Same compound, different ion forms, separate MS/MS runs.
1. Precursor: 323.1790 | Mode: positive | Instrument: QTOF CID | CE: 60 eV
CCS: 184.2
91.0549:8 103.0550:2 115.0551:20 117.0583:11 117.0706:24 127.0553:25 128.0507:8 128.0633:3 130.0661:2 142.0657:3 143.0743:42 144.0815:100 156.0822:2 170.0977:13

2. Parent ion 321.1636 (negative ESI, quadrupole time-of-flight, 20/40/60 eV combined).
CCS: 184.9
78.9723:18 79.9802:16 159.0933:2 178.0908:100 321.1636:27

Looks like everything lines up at 322.1717 from 323.1790 as [M+H]+, 322.1709 from 321.1636 as [M-H]- neutral.
- Neutral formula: C17H26N2O2S
- Annotate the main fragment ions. from the [M-H]- precursor, 178.0908 C7H16NO2S-; 79.9802 H2NO2S-; 78.9723 HNO2S-
- Inferred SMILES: CCCC(CCC)S(=O)(=O)NCCc1c[nH]c2ccccc12
- Which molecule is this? N-[2-(1H-indol-3-yl)ethyl]heptane-4-sulfonamide
